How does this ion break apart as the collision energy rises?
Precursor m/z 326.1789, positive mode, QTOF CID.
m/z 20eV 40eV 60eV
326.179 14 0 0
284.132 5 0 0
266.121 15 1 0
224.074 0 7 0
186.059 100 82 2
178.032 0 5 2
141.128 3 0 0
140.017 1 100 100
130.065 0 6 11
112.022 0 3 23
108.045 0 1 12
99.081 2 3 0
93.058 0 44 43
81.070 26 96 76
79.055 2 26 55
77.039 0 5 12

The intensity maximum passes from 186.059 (C8H12NO2S+) at low energy to 140.017 (C6H6NOS+) at high energy.
- Note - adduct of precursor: [M+H]+
- Main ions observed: 266.121 C14H20NO2S+, 186.059 C8H12NO2S+, 140.017 C6H6NOS+, 130.065 C9H8N+, 112.022 C5H6NS+, 93.058 C6H7N+, 81.070 C6H9+, 79.055 C6H7+
- Proposed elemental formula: C17H27NO3S
- Tentative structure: CCS(=O)(=O)c1ccccc1NC1CCC(OC(C)C)CC1
